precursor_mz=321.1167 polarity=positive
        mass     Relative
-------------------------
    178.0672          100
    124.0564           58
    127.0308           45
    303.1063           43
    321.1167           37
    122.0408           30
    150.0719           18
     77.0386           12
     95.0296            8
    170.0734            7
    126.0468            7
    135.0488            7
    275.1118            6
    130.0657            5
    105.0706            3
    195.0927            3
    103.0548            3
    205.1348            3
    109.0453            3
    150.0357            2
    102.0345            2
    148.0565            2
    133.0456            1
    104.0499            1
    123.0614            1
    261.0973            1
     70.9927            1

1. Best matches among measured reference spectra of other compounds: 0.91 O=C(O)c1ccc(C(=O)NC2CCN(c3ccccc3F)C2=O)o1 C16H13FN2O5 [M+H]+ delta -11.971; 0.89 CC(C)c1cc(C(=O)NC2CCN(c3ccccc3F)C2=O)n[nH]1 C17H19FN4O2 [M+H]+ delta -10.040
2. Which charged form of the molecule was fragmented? [M+H]+
3. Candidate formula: C15H14F2N4O2
4. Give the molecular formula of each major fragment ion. 303.1063 C15H13F2N4O+, 275.1118 C14H13F2N4+, 130.0657 C9H8N+, 95.0296 C6H4F+, 77.0386 C6H5+
5. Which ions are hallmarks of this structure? 109.0453 = fluorobenzyl, 77.0386 = phenyl
6. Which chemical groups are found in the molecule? amide; lactam; benzene ring; pyrazole; aryl fluoride
7. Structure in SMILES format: Cc1[nH]nc(C(=O)NC2CCN(c3ccccc3F)C2=O)c1F
8. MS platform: Bruker timsTOF Pro 2
9. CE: 20/40/60 eV combined
10. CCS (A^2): 171.3
